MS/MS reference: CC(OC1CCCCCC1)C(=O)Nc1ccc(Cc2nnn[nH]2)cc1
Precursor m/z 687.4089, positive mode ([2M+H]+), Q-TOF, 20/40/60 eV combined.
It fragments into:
248.115 100 C11H14N5O2+
344.209 64 C18H26N5O2+
178.087 55 C10H12NO2+
106.065 20 C7H8N+
176.094 5 C8H10N5+
97.102 3 C7H13+
230.104 2 C11H12N5O+
160.077 2 C10H10NO+
